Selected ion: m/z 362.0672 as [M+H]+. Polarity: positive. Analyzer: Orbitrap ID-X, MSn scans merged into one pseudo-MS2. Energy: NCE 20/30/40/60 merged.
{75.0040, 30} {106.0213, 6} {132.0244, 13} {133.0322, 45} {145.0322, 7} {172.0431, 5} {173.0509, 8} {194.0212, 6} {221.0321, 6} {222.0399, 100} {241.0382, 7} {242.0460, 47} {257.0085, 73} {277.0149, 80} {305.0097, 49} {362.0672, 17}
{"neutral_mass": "361.0605", "formula": "C15H12ClF4N3O", "smiles": "Cn1cc(C(F)(F)F)nc1-c1cc(C(=O)NC2CC2)c(Cl)cc1F"}
